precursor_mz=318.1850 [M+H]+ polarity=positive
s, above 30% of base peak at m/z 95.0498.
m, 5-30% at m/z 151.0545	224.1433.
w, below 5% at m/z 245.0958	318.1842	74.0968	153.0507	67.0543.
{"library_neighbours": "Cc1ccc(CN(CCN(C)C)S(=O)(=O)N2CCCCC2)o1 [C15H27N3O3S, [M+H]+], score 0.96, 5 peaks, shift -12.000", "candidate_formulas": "C14H27N3O3S (+1.3 ppm), C10H26F2N5O2P (-4.7 ppm), C14H27F4NS (-7.3 ppm), C14H24FN3O4 (+8.3 ppm), C12H26F3N3OS (+9.0 ppm); 20 CHNOPSFCl formulas within 10 ppm", "formula": "C14H27N3O3S", "fragments": "224.1433 C8H22N3O2S+, 95.0498 C6H7O+", "smiles": "CCN(CC)S(=O)(=O)N(CCN(C)C)Cc1ccc(C)o1", "instrument": "Bruker timsTOF Pro 2", "collision_energy": "stepped 20/40/60 eV", "ccs": "169.0"}
